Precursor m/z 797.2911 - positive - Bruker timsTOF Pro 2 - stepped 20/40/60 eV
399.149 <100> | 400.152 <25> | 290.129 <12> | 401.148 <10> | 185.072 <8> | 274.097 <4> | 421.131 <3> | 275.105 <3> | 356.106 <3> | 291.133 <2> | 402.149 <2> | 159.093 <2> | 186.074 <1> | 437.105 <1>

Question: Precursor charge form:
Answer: [2M+H]+
Question: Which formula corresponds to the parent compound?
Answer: C20H22N4O3S
Question: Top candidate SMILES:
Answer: Cc1ccc(NC(=O)c2cnn(-c3ccccc3)c2C)cc1S(=O)(=O)N(C)C
